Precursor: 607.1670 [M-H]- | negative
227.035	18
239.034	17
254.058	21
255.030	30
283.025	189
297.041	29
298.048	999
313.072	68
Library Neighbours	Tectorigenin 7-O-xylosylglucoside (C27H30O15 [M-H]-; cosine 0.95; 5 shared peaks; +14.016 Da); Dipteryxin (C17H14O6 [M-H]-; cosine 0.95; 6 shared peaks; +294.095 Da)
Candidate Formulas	C28H32O15 (+0.3 ppm), C23H38Cl2F3N4O3PS (+1.9 ppm), C32H30ClFN2O7 (+2.8 ppm); 470 CHNOPSFCl formulas within 5 ppm
Formula	C28H32O15
Precursor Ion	C28H31O15-
Fragments	313.072 C17H13O6-, 298.048 C16H10O6-
Class	Isoflavonoids
Np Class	Shikimates and Phenylpropanoids / Isoflavonoids
Groups	phenol, alcohol, methoxy, glycoside, benzene ring
Smiles	C1(O)C(O)COC(OCC2OC(Oc3cc4occ(-c5ccc(OC)cc5)c(=O)c4c(O)c3OC)C(O)C(O)C2O)C1O
Name	Kakkalide
Main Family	Fabaceae
Instrument	Orbitrap ID-X
Collision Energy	60% (normalized)
